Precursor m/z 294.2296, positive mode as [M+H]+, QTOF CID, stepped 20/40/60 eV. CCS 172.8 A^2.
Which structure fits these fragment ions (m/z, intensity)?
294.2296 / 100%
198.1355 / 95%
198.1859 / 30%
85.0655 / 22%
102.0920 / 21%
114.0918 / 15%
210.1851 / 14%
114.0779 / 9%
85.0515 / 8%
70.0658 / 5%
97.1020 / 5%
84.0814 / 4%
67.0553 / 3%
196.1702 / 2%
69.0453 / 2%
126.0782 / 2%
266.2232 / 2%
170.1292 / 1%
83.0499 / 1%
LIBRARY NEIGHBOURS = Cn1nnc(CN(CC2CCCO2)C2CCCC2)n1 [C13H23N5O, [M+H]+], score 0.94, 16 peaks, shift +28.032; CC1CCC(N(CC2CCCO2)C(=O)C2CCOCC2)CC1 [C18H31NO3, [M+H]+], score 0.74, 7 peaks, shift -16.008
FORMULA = C15H27N5O
FRAGMENTS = 210.1851 C13H24NO+; 198.1859 C12H24NO+; 198.1355 C8H16N5O+; 114.0918 C6H12NO+; 114.0779 C3H8N5+; 102.0920 C5H12NO+; 85.0655 C5H9O+; 85.0515 C2H5N4+
SMILES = CC1CCC(N(Cc2nnn(C)n2)CC2CCCO2)CC1
